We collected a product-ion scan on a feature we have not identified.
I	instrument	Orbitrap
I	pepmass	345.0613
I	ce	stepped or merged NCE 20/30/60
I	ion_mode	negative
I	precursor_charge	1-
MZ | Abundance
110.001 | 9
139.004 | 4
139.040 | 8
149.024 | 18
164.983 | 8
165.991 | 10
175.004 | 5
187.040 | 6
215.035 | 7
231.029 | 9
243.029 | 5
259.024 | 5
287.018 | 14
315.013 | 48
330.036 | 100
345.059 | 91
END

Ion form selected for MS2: [M-H]-. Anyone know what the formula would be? C17H14O8. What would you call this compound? Axillarin. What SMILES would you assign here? COc1c(O)cc2oc(-c3ccc(O)c(O)c3)c(OC)c(=O)c2c1O.
